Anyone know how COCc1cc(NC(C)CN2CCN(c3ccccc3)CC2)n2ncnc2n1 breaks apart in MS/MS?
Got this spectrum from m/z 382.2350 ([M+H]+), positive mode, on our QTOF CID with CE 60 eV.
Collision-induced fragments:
77.039=28% <C6H5+>
98.097=43% <C6H12N+>
104.050=100% <C7H6N+>
106.066=6% <C7H8N+>
117.058=10% <C8H7N+>
118.066=12% <C8H8N+>
120.082=43% <C8H10N+>
132.082=69% <C9H10N+>
144.082=7% <C10H10N+>
146.098=6% <C10H12N+>
159.093=21% <C10H11N2+>
160.101=57% <C10H12N2+>
173.108=19% <C11H13N2+>
188.132=13% <C12H16N2+>
203.155=6% <C13H19N2+>
CCS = 196.5
